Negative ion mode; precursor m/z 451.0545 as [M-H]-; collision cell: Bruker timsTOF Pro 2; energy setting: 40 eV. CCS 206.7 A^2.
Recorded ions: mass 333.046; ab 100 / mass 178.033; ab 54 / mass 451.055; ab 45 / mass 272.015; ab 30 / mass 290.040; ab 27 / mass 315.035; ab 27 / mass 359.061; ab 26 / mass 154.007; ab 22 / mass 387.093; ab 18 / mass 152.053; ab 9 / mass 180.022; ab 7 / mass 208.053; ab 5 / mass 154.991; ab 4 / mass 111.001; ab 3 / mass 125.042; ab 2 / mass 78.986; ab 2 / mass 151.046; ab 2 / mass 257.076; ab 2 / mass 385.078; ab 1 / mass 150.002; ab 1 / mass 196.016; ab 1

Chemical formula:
C20H21ClN2O4S2
Which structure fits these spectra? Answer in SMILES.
O=C(Nc1sc2c(c1C(=O)NC1CCS(=O)(=O)C1)CCCC2)c1ccc(Cl)cc1
Name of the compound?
2-(4-chlorobenzamido)-N-(1,1-dioxo-1lambda6-thiolan-3-yl)-4,5,6,7-tetrahydro-1-benzothiophene-3-carboxamide
